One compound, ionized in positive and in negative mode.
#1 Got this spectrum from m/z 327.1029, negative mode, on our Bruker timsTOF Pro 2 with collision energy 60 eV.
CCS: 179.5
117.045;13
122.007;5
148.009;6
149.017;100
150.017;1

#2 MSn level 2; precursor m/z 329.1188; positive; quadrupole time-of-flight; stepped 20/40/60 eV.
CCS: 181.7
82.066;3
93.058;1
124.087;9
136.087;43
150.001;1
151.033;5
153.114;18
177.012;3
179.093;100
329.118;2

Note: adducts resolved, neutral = 328.1102 from 327.1029 as [M-H]-, 328.1115 from 329.1188 as [M+H]+.
formula	C15H16N6OS
fragments	from the [M-H]- precursor, 149.017 C7H5N2S-; 148.009 C7H4N2S-; 117.045 C7H5N2-
smiles	C(=O)(NCc1nnc2n1CCCC2)Nc1nc2ccccc2s1
